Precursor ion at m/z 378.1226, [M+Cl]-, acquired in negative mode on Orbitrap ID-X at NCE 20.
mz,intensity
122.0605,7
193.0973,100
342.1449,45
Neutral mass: 343.1532. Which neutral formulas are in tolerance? C18H21N3O4 (0.0 ppm), C10H25N5O6S (+1.9 ppm), C15H28ClF2NOS (-4.7 ppm); 26 CHNOPSFCl formulas within 5 ppm. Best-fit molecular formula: C18H21N3O4. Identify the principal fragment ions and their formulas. 342.1449 C18H20N3O4-, 122.0605 C7H8NO-. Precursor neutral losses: ClH (hydrogen chloride) to 342.1449. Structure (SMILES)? CCOC(=O)c1cc(NC(=O)Nc2cccc(OC)c2)c(C)nc1C.
